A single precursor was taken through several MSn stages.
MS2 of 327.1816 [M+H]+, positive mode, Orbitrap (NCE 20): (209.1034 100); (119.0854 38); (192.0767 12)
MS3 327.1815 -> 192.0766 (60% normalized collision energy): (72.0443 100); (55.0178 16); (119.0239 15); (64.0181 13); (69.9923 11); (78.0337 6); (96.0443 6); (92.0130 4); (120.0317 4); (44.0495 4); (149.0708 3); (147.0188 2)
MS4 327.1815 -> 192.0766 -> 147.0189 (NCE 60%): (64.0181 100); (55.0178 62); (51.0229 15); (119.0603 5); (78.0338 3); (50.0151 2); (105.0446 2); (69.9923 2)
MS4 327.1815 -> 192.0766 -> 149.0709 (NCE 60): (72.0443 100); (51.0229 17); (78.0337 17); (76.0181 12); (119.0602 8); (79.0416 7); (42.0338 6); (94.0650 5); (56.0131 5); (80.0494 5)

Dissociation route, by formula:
C18H23N4O2+ -(C9H13N)-> C9H10N3O2+ -(C2H7N)-> C7H3N2O2+
C18H23N4O2+ -(C9H13N)-> C9H10N3O2+ -(CHNO)-> C8H9N2O+
Write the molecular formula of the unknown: C18H22N4O2
Suggested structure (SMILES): CN(C)C(=O)c1ccnc(NC(=O)NC(C)(C)c2ccccc2)c1
